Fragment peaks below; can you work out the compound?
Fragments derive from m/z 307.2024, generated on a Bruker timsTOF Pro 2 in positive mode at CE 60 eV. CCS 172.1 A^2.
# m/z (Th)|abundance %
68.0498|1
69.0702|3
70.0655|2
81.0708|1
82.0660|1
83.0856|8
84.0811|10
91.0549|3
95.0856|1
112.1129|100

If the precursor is [M+H]+, then M = 307.2024 - 1.0073 = 306.1951 Da.
Taking C17H26N2O3 from the 14 candidates at 10 ppm (+2.6 ppm error, RDBE 6).
Major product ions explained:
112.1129 C7H14N+, loss of C10H13NO3
91.0549 C7H7+, loss of C10H20N2O3
84.0811 C5H10N+, loss of C12H17NO3; tetrahydropyridinium (piperidine type)
83.0856 C6H11+, loss of C11H16N2O3
Here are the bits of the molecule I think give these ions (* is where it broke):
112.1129 *CN1CCCCC1C
84.0811 *C1CCCCN1*
83.0856 *CCCCC(*)C
We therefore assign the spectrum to COc1ccccc1OCCNC(=O)CN1CCCCC1C, a compound of formula C17H26N2O3.
